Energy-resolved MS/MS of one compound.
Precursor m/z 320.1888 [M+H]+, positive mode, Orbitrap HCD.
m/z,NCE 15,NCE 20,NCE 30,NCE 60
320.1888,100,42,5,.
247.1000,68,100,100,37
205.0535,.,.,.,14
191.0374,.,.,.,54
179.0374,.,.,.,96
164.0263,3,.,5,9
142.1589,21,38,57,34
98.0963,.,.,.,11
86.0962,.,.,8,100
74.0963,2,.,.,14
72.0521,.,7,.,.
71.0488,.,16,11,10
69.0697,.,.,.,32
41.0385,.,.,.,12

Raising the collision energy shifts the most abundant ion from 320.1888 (C18H27ClN3+) to 86.0962 (C5H12N+).
fragments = 247.1000 C14H16ClN2+, 205.0535 C11H10ClN2+, 191.0374 C10H8ClN2+, 179.0374 C9H8ClN2+, 142.1589 C9H20N+, 98.0963 C6H12N+, 86.0962 C5H12N+, 74.0963 C4H12N+
formula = C18H26ClN3
name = Chloroquine
smiles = CCN(CC)CCCC(C)Nc1ccnc2cc(Cl)ccc12
